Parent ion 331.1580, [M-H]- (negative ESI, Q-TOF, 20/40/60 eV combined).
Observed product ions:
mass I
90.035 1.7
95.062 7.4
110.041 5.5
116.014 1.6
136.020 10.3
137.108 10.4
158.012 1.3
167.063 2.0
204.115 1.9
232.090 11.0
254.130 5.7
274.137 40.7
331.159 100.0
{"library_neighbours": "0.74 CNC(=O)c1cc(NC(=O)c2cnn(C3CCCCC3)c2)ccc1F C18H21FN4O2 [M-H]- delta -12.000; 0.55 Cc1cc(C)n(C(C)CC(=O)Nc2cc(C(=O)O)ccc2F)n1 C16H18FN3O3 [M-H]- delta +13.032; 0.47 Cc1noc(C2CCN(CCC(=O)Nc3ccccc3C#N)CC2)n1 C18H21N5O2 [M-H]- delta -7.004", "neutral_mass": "332.1649", "formula": "C17H21FN4O2", "precursor_ion": "C17H20FN4O2-", "rdbe": "9", "name": "N-[4-fluoro-3-(methylcarbamoyl)phenyl]-3,5-dimethyl-1-propyl-1H-pyrazole-4-carboxamide", "smiles": "CCCn1nc(C)c(C(=O)Nc2ccc(F)c(C(=O)NC)c2)c1C"}
